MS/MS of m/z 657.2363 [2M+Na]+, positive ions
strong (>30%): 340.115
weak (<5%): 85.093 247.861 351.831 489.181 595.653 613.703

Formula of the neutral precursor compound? C15H18F3NO3
Which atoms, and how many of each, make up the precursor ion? C30H36F6N2NaO6+
MS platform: Bruker timsTOF Pro 2
Energy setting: stepped 20/40/60 eV
Collision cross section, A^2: 254.1
